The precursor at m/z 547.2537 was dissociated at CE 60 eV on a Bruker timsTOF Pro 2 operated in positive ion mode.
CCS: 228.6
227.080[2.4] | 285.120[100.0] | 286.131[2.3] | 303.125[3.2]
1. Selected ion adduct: [2M+Na]+
2. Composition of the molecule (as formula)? C14H18N2O3
3. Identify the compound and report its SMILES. O=C(c1coc(C2CCCC2)n1)N1C2COCC1C2
